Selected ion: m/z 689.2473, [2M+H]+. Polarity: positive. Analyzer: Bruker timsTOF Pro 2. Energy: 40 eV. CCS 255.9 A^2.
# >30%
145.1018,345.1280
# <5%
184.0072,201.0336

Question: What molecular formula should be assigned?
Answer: C18H20N2O3S
Question: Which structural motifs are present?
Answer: amide; sulfonamide; benzene ring
Question: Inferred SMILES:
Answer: c1c(C(=O)NCC2CCCc3ccccc32)cccc1S(N)(=O)=O
